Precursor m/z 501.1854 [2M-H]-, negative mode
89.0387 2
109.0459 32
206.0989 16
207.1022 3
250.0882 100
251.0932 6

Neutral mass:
251.0958
What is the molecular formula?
C13H14FNO3
Ion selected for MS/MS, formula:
C26H27F2N2O6-
Fragment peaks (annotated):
250.0882 C13H13FNO3-; 206.0989 C12H13FNO-; 109.0459 C7H6F-
SMILES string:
c1(F)cc(C)ccc1C(=O)N1CCC(C(=O)O)C1
Instrument:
Bruker timsTOF Pro 2
CE:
stepped 20/40/60 eV
CCS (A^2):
213.3
